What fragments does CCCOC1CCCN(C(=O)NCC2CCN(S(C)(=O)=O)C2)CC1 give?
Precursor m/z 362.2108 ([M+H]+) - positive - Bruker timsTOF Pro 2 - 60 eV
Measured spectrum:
M/Z | 98.0974 | 88.0404 | 81.0705 | 142.0878 | 84.0817 | 127.0871 | 96.0815 | 79.0550 | 82.0662 | 160.0429 | 124.0771 | 70.0662 | 77.0396 | 82.0297 | 83.0741
I(rel) | 1.00 | 0.41 | 0.18 | 0.17 | 0.15 | 0.13 | 0.12 | 0.10 | 0.08 | 0.04 | 0.03 | 0.03 | 0.03 | 0.02 | 0.02
assignment | C6H12N+ | - | C6H9+ | C7H12NO2+ | C5H10N+ | C6H11N2O+ | C6H10N+ | C6H7+ | C5H8N+ | C6H10NO2S+ | C7H10NO+ | C4H8N+ | C6H5+ | C4H4NO+ | C5H9N+
